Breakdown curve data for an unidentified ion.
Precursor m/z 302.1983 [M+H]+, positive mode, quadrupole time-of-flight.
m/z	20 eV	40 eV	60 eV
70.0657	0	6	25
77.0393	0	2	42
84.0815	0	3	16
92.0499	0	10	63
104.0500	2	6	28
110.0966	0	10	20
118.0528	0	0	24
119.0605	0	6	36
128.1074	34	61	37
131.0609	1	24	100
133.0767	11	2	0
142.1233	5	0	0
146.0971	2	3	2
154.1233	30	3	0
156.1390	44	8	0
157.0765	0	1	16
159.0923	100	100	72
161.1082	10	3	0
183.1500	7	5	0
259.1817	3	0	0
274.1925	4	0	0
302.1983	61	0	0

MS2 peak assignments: 156.1390 C9H18NO+, 154.1233 C9H16NO+, 128.1074 C7H14NO+, 110.0966 C7H12N+, 92.0499 C6H6N+, 84.0815 C5H10N+, 77.0393 C6H5+, 70.0657 C4H8N+. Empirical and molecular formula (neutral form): C16H23N5O. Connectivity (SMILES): CC1CN(CCCc2nnnn2-c2ccccc2)CC(C)O1.
